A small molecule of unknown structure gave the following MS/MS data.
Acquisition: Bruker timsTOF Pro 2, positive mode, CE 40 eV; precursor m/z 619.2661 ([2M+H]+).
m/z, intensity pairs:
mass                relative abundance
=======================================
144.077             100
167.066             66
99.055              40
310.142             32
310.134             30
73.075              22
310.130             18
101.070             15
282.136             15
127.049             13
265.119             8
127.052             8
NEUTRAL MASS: 309.1289
FRAGMENTS: 167.066 C10H9F2+; 144.077 C5H10N3O2+; 101.070 C4H9N2O+; 99.055 C4H7N2O+; 73.075 C3H9N2+
FORMULA: C15H17F2N3O2
SMILES: O=C1CN(C(=O)NCC2(c3ccc(F)cc3F)CC2)CCN1
